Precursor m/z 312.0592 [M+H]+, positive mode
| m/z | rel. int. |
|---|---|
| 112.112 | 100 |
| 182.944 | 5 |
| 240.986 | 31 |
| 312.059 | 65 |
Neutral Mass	311.0521
Formula	C14H18BrNO2
Fragments	240.986 C10H10BrO2+, 182.944 C7H4BrO+, 112.112 C7H14N+
Smiles	CC(CN1CCCC1)OC(=O)c1ccc(Br)cc1
Instrument	Orbitrap ID-X
Collision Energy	NCE 20%
